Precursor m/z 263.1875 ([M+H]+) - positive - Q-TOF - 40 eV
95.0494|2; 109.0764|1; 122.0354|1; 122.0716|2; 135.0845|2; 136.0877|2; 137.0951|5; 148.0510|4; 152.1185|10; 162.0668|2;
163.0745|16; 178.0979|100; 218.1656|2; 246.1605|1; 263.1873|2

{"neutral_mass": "262.1794", "candidate_formulas": "C11H23FN4O2 (-1.1 ppm), C14H22N4O (+3.3 ppm), C14H30S2 (+5.1 ppm), C13H26O5 (+8.4 ppm); 8 CHNOPSFCl formulas within 10 ppm", "formula": "C14H22N4O", "fragments": "163.0745 C8H9N3O+, 152.1185 C8H14N3+, 148.0510 C7H6N3O+", "rdbe": "6", "smiles": "C(C)(C)(C)c1nccc(NC2CCCC2C(N)=O)n1"}
